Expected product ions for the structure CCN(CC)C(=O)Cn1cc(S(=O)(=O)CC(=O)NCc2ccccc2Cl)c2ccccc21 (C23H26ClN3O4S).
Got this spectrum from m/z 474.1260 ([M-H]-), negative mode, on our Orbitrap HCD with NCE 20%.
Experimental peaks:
+++ (30-100%): [44.9980 / 307.1120]
++ (5-30%): [78.9858 / 142.0663]
+ (0-5%): [192.0129 / 207.0356 / 208.0437 / 474.1276]
